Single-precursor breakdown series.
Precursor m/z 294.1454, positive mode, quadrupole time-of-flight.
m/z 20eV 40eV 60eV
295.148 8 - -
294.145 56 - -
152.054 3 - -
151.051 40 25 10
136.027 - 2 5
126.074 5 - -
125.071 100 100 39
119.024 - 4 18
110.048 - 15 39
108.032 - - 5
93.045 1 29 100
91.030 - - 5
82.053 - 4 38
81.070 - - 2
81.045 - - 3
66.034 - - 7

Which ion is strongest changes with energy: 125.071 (C6H9N2O+) at the low end, 93.045 (C5H5N2+) at the high end.
Name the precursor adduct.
[M+H]+
Assigned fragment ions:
151.051 C7H7N2O2+; 125.071 C6H9N2O+; 119.024 C6H3N2O+; 110.048 C5H6N2O+; 93.045 C5H5N2+; 82.053 C4H6N2+
Suggest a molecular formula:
C14H19N3O4
Structure, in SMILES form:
COc1cc(NC(=O)NC2CCC(C(=O)O)CC2)ccn1
